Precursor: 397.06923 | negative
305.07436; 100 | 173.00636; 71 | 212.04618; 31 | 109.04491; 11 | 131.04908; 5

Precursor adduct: [M-H]-. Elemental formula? C17H19FN2O4S2. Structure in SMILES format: Cc1ccc(N2CCCS2(=O)=O)cc1NS(=O)(=O)c1ccc(F)cc1C. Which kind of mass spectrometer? Orbitrap ID-X. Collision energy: NCE 45.
